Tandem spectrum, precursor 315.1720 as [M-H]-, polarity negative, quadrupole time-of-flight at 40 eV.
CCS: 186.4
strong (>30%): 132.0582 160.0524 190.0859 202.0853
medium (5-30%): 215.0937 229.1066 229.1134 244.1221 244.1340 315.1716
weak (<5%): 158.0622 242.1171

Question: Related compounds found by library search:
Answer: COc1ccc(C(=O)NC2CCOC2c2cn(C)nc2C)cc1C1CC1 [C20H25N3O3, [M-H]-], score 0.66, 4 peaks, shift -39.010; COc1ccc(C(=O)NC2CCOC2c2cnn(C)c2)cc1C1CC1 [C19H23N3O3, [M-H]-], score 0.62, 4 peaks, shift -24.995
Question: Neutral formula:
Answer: C18H24N2O3
Question: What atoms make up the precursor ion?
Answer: C18H23N2O3-
Question: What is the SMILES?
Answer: COc1ccc(C(=O)NC2CCC(=O)NC2(C)C)cc1C1CC1
